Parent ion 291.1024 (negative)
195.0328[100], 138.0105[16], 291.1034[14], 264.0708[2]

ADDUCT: [M-H]-
FORMULA: C14H17ClN4O
NAME: 4-chloro-3-{[(1-ethyl-1H-pyrazol-5-yl)methyl]amino}-N-methylbenzamide
SMILES: CCn1nccc1CNc1cc(C(=O)NC)ccc1Cl
INSTRUMENT: Bruker timsTOF Pro 2
COLLISION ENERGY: stepped 20/40/60 eV
CCS: 169.8
